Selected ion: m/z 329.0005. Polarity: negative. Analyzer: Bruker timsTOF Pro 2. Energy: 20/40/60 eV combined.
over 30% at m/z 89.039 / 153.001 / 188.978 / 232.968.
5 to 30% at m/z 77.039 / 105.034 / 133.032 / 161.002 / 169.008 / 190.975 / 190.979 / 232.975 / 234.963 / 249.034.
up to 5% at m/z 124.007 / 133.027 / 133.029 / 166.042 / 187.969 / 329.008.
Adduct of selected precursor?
[M-H]-
Determine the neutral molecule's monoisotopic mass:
330.0077
Molecular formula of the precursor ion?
C12H10ClN2O5S-
Annotate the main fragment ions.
232.968 C8H6ClO4S-, 188.978 C7H6ClO2S-, 161.002 C4H5N2O3S-, 153.001 C7H5O2S-, 89.039 C7H5-
Elemental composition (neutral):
C12H11ClN2O5S
Anyone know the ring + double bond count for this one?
8
List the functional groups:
carboxylic acid; sulfonamide; benzene ring; aryl chloride
Proposed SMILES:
Cc1oncc1NS(=O)(=O)c1cc(Cl)c(C)c(C(=O)O)c1
What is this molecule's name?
3-chloro-2-methyl-5-[(5-methyl-1,2-oxazol-4-yl)sulfamoyl]benzoic acid
